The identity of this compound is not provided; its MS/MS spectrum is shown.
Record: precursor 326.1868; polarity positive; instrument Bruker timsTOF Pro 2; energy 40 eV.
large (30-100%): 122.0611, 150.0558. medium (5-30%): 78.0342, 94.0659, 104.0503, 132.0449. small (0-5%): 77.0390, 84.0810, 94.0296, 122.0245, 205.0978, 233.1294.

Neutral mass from [M+H]+: 326.1868 - 1.0073 = 325.1795 Da.
Candidates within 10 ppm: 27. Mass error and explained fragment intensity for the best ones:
C19H23N3O2 +1.5 ppm, 100%
C16H24FN3O3 -2.0 ppm, 100%
C17H28NO3P -3.6 ppm, 98%
C16H27N3O2S -8.8 ppm, 100%
Candidate C19H23N3O2 preferred (+1.5 ppm, RDBE 10); candidates such as C16H24FN3O3 achieve the same coverage only with more heteroatom kinds.
The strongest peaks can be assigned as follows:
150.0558 C8H8NO2+, loss of C11H16N2
122.0611 C7H8NO+, loss of C12H16N2O
104.0503 C7H6N+, loss of C12H18N2O2
94.0659 C6H8N+, loss of C13H16N2O2
78.0342 C5H4N+, loss of C14H20N2O2
Putative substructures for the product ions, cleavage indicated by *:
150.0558 *C(=O)c1ncccc1OCC
122.0611 *c1ncccc1OCC
104.0503 *C(*)Nc1ccccc1
94.0659 *Nc1ccccc1
Annotation: C1CN(C(=O)c2ncccc2OCC)CCC1Nc1ccccc1, C19H23N3O2
